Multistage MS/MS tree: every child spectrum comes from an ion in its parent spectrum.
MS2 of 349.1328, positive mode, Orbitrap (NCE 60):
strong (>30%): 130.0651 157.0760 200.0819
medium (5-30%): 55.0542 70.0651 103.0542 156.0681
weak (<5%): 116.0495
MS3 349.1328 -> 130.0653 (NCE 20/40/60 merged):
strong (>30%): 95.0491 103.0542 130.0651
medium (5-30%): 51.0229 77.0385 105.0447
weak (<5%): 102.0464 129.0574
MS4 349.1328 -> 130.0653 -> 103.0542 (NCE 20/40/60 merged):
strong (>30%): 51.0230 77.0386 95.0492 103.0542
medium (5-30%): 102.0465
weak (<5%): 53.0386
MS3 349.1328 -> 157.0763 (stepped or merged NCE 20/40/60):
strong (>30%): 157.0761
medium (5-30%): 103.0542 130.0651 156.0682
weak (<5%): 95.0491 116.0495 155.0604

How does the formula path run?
C16H21N4O3S+ -(C6H12N2O3S)-> C10H9N2+
PRECURSOR_TYPE: [M+H]+
State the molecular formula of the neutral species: C16H20N4O3S
Q: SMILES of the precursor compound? c1cccc(CNC(=O)N(C)C2CCS(=O)(=O)C2)c1-n1ccnc1
